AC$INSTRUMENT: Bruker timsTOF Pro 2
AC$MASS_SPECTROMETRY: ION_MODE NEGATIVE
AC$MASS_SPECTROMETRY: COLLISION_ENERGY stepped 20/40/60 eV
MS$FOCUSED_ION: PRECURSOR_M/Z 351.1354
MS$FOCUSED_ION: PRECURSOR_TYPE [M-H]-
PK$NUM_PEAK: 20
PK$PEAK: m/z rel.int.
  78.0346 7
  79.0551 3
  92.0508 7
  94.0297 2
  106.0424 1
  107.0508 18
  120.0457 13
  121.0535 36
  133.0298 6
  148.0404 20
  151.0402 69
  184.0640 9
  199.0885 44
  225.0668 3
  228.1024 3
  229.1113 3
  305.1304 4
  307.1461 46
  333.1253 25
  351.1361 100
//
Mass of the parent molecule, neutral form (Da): 352.1423. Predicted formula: C20H20N2O4. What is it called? 6-{[3-methyl-4-(pyridin-3-yloxy)phenyl]carbamoyl}cyclohex-3-ene-1-carboxylic acid. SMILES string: Cc1cc(NC(=O)C2CC=CCC2C(=O)O)ccc1Oc1cccnc1.
